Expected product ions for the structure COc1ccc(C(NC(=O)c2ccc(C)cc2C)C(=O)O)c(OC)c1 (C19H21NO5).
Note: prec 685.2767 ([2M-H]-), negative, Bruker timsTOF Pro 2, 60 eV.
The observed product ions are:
strong (>30%): 268.0991 298.1477
medium (5-30%): 105.0704 150.0568 162.0564 252.1014 282.1164
Ion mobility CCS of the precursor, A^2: 255.8
